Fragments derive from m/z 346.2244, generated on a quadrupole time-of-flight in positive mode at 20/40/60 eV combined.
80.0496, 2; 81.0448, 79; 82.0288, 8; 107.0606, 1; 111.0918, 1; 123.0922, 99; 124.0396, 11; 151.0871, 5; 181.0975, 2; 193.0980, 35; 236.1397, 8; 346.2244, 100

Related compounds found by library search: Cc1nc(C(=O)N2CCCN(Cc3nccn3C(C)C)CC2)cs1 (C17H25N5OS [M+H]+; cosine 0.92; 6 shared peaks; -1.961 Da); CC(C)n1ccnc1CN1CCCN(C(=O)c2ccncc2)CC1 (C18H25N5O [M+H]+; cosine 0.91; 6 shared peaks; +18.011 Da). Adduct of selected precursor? [M+H]+. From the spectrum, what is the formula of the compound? C18H27N5O2. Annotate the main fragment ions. 193.0980 C10H13N2O2+; 124.0396 C6H6NO2+; 123.0922 C7H11N2+; 82.0288 C4H4NO+; 81.0448 C4H5N2+. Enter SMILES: Cc1noc(C)c1C(=O)N1CCCN(Cc2nccn2C(C)C)CC1. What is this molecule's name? 1-(3,5-dimethyl-1,2-oxazole-4-carbonyl)-4-{[1-(propan-2-yl)-1H-imidazol-2-yl]methyl}-1,4-diazepane.
